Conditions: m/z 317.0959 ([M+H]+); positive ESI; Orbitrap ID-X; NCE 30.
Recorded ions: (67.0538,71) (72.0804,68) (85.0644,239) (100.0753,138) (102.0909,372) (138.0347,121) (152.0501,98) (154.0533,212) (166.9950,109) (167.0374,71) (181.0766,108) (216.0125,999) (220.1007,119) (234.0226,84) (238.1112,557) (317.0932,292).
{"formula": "C13H17FN2O4S", "smiles": "CS(=O)(=O)Nc1ccc(F)cc1C(=O)NC1CCOCC1"}
